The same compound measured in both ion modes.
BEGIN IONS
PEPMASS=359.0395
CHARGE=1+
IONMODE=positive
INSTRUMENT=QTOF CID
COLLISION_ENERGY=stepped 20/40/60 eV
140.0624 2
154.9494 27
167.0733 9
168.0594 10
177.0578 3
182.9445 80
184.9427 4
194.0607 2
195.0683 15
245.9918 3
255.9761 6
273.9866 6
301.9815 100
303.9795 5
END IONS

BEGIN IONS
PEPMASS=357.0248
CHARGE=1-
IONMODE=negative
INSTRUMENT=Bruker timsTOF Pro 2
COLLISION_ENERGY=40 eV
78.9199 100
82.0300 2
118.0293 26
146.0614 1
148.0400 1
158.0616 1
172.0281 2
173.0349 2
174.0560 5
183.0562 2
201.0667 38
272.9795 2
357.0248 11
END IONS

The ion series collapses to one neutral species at 358.0322 from 359.0395 as [M+H]+; 358.0321 from 357.0248 as [M-H]-.
{"formula": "C17H15BrN2O2", "fragments": "from the [M+H]+ precursor, 301.9815 C14H9BrNO2+; 195.0683 C13H9NO+; 182.9445 C7H4BrO+; 167.0733 C12H9N+; 154.9494 C6H4Br+", "smiles": "C1CC1NC(=O)c1cccc(NC(=O)c2cccc(Br)c2)c1", "name": "3-bromo-N-[3-(cyclopropylcarbamoyl)phenyl]benzamide"}
